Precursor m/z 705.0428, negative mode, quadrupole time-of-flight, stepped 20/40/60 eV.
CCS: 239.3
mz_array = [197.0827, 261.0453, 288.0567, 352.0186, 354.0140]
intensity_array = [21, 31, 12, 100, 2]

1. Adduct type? [2M-H]-
2. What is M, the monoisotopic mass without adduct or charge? 353.0252
3. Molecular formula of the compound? C12H11N5O4S2
4. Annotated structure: NS(=O)(=O)c1ccc(S(=O)(=O)Nc2ccc3nncn3c2)cc1
5. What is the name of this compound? N1-{[1,2,4]triazolo[4,3-a]pyridin-6-yl}benzene-1,4-disulfonamide
